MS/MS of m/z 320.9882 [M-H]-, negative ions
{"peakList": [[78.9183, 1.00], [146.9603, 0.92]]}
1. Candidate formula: C13H11BrN2O3
2. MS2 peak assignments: 78.9183 Br-
3. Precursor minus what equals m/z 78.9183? C13H10N2O3
4. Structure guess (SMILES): c1cccc(CC(=O)NNC(=O)c2ccc(Br)o2)c1
5. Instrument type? Orbitrap ID-X
6. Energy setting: NCE 45
